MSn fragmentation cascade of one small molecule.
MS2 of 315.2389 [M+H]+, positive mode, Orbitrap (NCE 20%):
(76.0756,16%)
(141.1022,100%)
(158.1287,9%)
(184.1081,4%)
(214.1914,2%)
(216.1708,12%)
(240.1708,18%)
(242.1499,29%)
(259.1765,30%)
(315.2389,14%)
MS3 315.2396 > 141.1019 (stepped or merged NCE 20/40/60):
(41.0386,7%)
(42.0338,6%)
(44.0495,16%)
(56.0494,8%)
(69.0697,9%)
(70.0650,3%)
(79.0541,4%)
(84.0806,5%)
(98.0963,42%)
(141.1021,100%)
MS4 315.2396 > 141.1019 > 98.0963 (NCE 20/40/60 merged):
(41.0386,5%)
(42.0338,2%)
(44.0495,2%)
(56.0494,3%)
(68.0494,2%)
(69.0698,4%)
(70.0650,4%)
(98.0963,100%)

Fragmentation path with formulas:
C15H31N4O3+ -(C8H18N2O2)-> C7H13N2O+ -(CHNO)-> C6H12N+
Q: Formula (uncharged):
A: C15H30N4O3
Q: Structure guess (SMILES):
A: COCCNC(=O)NCC1CCN(C(=O)NC(C)(C)C)CC1
